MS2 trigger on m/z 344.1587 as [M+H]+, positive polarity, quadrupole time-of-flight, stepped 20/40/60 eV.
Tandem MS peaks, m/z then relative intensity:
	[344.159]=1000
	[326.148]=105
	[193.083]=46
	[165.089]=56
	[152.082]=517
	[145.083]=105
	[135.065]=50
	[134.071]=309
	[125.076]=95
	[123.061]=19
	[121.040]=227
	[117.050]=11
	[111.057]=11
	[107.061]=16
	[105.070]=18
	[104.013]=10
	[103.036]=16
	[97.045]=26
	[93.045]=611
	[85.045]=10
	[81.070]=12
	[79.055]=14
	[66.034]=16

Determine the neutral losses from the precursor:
H2O (water) to 326.148
MolecularFormula:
C16H20F3N3O2
Suggested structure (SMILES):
CNC(=O)c1cccc(NC(=O)CC2CCC(C(F)(F)F)CC2)n1
